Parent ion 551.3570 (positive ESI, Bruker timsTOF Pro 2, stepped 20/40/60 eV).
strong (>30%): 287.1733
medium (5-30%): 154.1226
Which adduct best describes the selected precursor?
[2M+Na]+
Molecular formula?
C15H24N2O2
Can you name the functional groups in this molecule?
amide
SMILES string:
CCC1CCCCCN1C(=O)c1cc(C(C)C)on1
